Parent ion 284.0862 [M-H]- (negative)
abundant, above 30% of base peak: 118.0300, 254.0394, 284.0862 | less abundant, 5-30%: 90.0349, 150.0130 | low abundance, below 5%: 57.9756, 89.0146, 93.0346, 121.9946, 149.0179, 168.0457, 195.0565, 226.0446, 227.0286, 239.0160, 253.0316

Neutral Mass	285.0936
Candidate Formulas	C15H15N3OS (-0.4 ppm), C7H19N5O3S2 (+1.9 ppm), C12H13F2N3O3 (+3.4 ppm), C12H16FN3O2S (-4.4 ppm); 12 CHNOPSFCl formulas within 5 ppm
Formula	C15H15N3OS
Fragments	254.0394 C13H8N3OS-; 150.0130 C6H4N3S-
Groups	methoxy, benzene ring, thiophene, pyrimidine
Smiles	COc1ccc(C(C)Nc2ncnc3sccc23)cc1
Instrument	Orbitrap ID-X, MSn scans merged into one pseudo-MS2
Collision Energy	merged NCE 20/40/45/60
